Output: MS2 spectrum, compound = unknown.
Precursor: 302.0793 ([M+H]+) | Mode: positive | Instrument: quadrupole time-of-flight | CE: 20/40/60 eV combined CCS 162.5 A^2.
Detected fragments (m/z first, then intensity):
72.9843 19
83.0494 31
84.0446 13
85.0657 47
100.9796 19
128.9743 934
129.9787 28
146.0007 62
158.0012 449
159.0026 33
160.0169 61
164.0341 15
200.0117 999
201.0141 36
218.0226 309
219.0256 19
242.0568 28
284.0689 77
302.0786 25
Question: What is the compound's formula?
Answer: C13H16ClNO5
Question: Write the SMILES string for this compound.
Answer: O=C(O)CCN(C(=O)c1ccc(Cl)o1)C1CCOCC1
